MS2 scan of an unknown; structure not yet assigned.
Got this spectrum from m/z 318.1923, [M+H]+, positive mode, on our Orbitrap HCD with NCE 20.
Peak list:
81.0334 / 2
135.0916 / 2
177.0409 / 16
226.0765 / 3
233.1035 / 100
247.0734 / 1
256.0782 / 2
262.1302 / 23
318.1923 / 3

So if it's [M+H]+, the molecule itself is 318.1923 - 1.0073 = 317.1850 Da.
Mass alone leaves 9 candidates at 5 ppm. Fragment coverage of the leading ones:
C16H23N5O2 -0.5 ppm, 96%
C16H31NOS2 +1.0 ppm, 83%
C8H25ClFN9O -1.4 ppm, 82%
C11H24ClN9 +2.2 ppm, 2%
C13H24FN5O3 -4.1 ppm, 3%
The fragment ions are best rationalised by C16H23N5O2 (delta -0.5 ppm, RDBE 8).
What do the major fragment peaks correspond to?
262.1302 C12H16N5O2+, loss of butene (C4H8)
233.1035 C11H13N4O2+, loss of C5H11N
177.0409 C7H5N4O2+, loss of C9H19N
Fragment-to-structure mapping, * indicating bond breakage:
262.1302 *n1ncc2c(=O)n(CC(=O)NC3CCCC3)cnc21
233.1035 *C(=O)Cn1cnc2c(cnn2C(C)(C)C)c1=O
177.0409 *C(=O)Cn1cnc2c(cnn2*)c1=O
ID: CC(C)(C)n1ncc2c(=O)n(CC(=O)NC3CCCC3)cnc21  FORMULA: C16H23N5O2
